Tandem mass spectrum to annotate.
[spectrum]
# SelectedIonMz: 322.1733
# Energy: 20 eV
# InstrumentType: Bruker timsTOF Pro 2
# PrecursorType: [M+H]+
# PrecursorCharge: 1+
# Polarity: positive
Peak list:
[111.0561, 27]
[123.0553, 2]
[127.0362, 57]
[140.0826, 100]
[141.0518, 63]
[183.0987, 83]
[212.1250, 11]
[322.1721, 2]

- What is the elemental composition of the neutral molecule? C17H21F2N3O
- DBE: 8
- Functional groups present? secondary amine, benzene ring, aryl fluoride
- Molecular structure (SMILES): CC(C)(C)C(NCc1nnc(C2CC2)o1)c1ccc(F)cc1F
- Title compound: [(5-cyclopropyl-1,3,4-oxadiazol-2-yl)methyl][1-(2,4-difluorophenyl)-2,2-dimethylpropyl]amine
